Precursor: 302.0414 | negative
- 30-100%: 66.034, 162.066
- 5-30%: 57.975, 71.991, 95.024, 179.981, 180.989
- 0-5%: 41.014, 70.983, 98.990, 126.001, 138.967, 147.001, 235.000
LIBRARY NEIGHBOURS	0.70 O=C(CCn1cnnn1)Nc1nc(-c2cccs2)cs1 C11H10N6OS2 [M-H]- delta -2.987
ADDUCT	[M-H]-
NEUTRAL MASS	303.0500
FORMULA	C14H13N3OS2
FRAGMENTS	180.989 C7H5N2S2-, 179.981 C7H4N2S2-, 66.034 C4H4N-
GROUPS	amide; thiophene; thiazole
SMILES	O=C(CCn1cccc1)Nc1nc(-c2cccs2)cs1
INSTRUMENT	Orbitrap ID-X
COLLISION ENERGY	60% (normalized)
